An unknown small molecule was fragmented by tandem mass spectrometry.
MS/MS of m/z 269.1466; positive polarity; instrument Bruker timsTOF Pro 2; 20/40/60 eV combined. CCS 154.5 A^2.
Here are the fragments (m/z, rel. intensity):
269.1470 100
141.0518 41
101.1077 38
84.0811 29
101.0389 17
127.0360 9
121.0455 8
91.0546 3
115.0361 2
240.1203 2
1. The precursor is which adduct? [M+H]+
2. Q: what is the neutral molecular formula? C14H18F2N2O
3. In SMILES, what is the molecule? NCC1CCN(C(=O)CCc2cccc(F)c2F)C1
